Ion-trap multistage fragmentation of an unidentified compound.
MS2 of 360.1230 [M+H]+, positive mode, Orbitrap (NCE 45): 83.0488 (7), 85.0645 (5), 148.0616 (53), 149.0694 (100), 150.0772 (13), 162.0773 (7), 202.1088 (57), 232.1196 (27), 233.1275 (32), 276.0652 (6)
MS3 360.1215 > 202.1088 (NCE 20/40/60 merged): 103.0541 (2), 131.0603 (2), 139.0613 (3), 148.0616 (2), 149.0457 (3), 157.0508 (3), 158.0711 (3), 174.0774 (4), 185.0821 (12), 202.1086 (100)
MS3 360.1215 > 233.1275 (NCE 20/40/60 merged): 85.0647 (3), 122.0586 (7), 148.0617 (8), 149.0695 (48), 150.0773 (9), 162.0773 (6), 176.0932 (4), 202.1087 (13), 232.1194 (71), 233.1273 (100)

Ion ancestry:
C17H19ClN5O2+ -(C7H7ClO2)-> C10H12N5+
{"formula": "C17H18ClN5O2", "smiles": "Nc1ncnc2c1c(COc1cccc(Cl)c1)nn2C1CCOCC1"}
